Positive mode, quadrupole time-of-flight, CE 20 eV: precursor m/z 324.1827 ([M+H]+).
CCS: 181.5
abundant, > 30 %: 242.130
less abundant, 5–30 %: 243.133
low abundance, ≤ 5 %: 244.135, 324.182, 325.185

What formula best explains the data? C18H21N5O. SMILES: Cc1cnn(CC2CCCCN2C(=O)c2ccc(C#N)c(C)n2)c1.
